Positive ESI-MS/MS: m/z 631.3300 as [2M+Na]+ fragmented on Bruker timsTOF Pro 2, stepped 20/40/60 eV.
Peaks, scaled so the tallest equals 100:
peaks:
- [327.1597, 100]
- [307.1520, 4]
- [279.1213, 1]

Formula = C16H21FN4O
Smiles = C1(NC(=O)NCCCF)CCCN(c2ccccc2C#N)C1
